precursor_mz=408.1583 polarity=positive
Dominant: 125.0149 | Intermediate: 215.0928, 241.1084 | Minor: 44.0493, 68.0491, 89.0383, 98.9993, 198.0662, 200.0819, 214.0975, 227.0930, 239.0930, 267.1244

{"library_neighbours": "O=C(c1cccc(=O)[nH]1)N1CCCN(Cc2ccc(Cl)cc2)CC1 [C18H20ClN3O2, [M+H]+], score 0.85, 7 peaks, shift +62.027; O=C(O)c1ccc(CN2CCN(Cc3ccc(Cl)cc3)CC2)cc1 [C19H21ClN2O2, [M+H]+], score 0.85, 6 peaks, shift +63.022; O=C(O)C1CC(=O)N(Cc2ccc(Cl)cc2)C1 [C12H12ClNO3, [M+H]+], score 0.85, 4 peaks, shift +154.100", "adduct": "[M+H]+", "formula": "C22H22ClN5O", "precursor_ion": "C22H23ClN5O+", "fragments": "241.1084 C13H13N4O+; 215.0928 C11H11N4O+; 125.0149 C7H6Cl+", "smiles": "Cc1cc(C)c2c(n1)oc1c(N3CCN(Cc4ccc(Cl)cc4)CC3)ncnc12", "name": "4-[4-(4-chlorobenzyl)-1-piperazinyl]-7,9-dimethylpyrido[3',2':4,5]furo[3,2-d]pyrimidine", "instrument": "Orbitrap ID-X", "collision_energy": "60% (normalized)"}
